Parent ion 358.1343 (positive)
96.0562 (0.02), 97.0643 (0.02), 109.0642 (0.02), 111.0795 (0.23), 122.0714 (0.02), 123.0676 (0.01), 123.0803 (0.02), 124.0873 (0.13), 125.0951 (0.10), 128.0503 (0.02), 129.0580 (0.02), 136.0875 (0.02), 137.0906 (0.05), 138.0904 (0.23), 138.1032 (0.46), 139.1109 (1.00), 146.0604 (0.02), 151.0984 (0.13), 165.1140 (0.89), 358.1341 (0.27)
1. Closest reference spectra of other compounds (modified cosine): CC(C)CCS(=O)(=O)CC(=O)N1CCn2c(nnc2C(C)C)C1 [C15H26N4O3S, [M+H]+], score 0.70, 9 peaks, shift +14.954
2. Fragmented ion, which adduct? [M+H]+
3. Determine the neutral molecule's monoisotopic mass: 357.1259
4. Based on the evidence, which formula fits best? C17H19N5O2S
5. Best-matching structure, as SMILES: CC(C)c1nnc2n1CCN(S(=O)(=O)c1cccc3cnccc13)C2
6. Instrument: Bruker timsTOF Pro 2
7. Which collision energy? 40 eV
8. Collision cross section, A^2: 184.5
